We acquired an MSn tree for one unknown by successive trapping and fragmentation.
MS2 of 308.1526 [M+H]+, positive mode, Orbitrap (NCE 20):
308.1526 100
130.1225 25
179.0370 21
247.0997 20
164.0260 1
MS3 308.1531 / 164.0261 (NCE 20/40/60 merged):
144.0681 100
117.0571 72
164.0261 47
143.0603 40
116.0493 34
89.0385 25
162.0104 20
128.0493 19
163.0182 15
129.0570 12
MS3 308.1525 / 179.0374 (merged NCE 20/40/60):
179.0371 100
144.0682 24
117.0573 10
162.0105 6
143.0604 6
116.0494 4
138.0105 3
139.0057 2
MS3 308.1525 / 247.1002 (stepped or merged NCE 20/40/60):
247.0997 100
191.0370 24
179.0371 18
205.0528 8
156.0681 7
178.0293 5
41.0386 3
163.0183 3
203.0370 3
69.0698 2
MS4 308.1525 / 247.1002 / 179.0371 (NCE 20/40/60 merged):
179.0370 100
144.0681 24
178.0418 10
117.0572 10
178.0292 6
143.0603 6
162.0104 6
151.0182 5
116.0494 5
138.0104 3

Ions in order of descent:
C16H23ClN3O+, minus C7H16N2O gives C9H7ClN+
C16H23ClN3O+, minus C7H15NO gives C9H8ClN2+
C16H23ClN3O+, minus C2H7NO gives C14H16ClN2+, minus C5H8 gives C9H8ClN2+
1. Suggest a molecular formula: C16H22ClN3O
2. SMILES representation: Clc1ccc2c(NC(C)CCCNCCO)ccnc2c1
3. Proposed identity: Cletoquine
